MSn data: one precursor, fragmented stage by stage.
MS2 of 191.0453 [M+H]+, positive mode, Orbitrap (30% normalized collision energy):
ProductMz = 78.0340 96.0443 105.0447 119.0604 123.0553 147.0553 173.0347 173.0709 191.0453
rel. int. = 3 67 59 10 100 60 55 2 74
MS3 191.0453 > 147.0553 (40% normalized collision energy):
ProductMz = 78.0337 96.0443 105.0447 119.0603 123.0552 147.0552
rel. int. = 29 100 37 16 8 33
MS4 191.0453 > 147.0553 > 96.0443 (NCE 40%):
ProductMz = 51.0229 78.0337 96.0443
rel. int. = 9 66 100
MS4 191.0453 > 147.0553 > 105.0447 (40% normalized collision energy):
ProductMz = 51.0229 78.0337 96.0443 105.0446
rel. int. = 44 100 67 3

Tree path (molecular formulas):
C9H7N2O3+ -(CO2)-> C8H7N2O+ -(C3HN)-> C5H6NO+
C9H7N2O3+ -(CO2)-> C8H7N2O+ -(C2H2O)-> C6H5N2+
Formula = C9H6N2O3
Name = 4-Oxo-4H-pyrido[1,2-a]pyrimidine-3-carboxylic acid
Smiles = O=C(O)c1cnc2ccccn2c1=O
